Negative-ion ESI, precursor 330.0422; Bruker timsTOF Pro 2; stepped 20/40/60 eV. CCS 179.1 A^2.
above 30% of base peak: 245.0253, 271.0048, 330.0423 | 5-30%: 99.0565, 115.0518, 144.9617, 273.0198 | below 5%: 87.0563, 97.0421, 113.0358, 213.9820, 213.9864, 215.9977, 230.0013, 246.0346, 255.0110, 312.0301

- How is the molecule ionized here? [M-H]-
- Candidate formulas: C16H10FNO6 (+0.8 ppm), C13H15Cl2N3O3 (+1.3 ppm), C9H15F2N3O4S2 (+6.9 ppm); 87 CHNOPSFCl formulas within 10 ppm
- Formula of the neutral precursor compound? C13H15Cl2N3O3
- Write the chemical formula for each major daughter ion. 271.0048 C11H9Cl2N2O2-, 245.0253 C10H11Cl2N2O-, 115.0518 C4H7N2O2-
- Annotated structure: CNC(=O)C(=O)NCC(=O)NC(C)c1ccc(Cl)c(Cl)c1
